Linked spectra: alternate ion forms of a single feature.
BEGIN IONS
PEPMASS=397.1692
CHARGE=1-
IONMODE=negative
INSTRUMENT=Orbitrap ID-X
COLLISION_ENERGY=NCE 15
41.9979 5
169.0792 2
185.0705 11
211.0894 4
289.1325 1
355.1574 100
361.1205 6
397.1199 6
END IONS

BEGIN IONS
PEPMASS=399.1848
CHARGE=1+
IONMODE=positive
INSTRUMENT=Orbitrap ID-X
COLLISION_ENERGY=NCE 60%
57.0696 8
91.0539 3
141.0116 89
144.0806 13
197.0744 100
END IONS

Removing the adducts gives 398.1765 from 397.1692 as [M-H]-; 398.1775 from 399.1848 as [M+H]+.
Formula: C21H26N4O2S
Fragments: from the [M-H]- precursor, 355.1574 C19H23N4OS-, 211.0894 C10H15N2OS-, 185.0705 C11H9N2O-, 41.9979 CNO-
Smiles: CC(=O)N(CC(C)C)c1nc(C)c(C(=O)NCCc2c[nH]c3ccccc23)s1
